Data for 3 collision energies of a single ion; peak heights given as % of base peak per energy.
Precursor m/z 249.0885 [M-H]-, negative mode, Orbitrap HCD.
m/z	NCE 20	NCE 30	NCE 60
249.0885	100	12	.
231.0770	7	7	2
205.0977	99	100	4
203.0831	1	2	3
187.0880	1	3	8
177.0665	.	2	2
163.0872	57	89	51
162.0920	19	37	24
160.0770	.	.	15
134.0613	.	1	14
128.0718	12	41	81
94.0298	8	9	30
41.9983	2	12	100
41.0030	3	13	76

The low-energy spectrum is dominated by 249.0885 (C12H13N2O4-), the high-energy spectrum by 41.9983 (CNO-).
Annotate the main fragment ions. 205.0977 C11H13N2O2-; 163.0872 C9H11N2O-; 128.0718 C6H10NO2-; 94.0298 C5H4NO-; 41.9983 CNO-; 41.0030 C2HO-. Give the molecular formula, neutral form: C12H14N2O4. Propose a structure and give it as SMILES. O=C(O)C1CCCCN1C(=O)c1ccc(=O)[nH]c1.
